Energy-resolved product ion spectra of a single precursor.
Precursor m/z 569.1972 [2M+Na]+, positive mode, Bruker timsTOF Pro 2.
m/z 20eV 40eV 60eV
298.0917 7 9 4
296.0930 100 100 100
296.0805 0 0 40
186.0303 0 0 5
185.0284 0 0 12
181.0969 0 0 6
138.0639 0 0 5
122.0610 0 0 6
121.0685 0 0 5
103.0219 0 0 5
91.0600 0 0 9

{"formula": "C12H19NO4S", "smiles": "CCC(CO)NS(=O)(=O)c1cc(C)ccc1OC"}
